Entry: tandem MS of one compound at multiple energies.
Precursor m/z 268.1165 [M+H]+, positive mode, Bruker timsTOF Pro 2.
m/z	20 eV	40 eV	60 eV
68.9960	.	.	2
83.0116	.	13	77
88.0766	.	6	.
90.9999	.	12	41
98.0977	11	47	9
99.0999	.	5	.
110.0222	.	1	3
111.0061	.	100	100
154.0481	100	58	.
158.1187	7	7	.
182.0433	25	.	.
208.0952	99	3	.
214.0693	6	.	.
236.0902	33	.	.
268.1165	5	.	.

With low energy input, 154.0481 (C5H7F3NO+) is the prominent product ion; with high energy input, 111.0061 (C3H2F3O+) is.
Determine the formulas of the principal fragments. 236.0902 C10H13F3NO2+; 208.0952 C9H13F3NO+; 182.0433 C6H7F3NO2+; 154.0481 C5H7F3NO+; 111.0061 C3H2F3O+; 98.0977 C6H12N+; 90.9999 C3HF2O+; 83.0116 C4H3O2+
Best-fit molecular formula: C11H16F3NO3
Suggested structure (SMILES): COC(=O)C(C)N(C(=O)CC(F)(F)F)C1CCC1
